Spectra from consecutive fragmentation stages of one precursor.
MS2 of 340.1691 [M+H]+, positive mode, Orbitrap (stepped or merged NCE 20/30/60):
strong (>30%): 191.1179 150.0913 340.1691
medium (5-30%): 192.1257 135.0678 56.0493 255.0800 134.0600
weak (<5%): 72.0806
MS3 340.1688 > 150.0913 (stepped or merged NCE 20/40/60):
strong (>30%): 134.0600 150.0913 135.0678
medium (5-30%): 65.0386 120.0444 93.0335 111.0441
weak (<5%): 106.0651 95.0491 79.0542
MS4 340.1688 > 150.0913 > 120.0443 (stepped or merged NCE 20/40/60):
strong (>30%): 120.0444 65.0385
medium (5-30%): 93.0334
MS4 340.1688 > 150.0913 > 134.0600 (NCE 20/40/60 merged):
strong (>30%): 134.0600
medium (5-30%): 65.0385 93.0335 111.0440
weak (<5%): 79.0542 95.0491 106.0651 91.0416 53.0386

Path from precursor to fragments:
C16H26N3O3S+ -(C7H14N2O2S)-> C9H12NO+ -(C2H6)-> C7H6NO+
C16H26N3O3S+ -(C7H14N2O2S)-> C9H12NO+ -(CH4)-> C8H8NO+
1. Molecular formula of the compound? C16H25N3O3S
2. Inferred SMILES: COc1ccccc1N1CCN(S(=O)(=O)N2CCC(C)C2)CC1
